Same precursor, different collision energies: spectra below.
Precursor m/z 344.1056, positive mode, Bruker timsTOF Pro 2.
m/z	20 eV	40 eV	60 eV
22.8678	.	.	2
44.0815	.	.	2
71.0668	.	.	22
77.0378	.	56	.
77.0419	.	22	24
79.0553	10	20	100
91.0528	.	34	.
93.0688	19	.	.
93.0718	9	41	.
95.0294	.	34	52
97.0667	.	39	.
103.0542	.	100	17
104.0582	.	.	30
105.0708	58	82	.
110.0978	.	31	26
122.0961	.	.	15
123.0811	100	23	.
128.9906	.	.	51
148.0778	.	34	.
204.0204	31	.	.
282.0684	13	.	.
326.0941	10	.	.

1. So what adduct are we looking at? [M+H]+
2. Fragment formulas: 282.0684 C14H14ClFNO2+; 204.0204 C11H7ClNO+; 128.9906 C6H3ClF+; 122.0961 C8H12N+; 110.0978 C7H12N+; 103.0542 C8H7+; 97.0667 C6H9O+; 95.0294 C6H4F+
3. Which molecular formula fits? C16H19ClFNO4
4. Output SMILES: O=C(COc1ccc(Cl)c(F)c1)NC1CC(O)C12CCOCC2
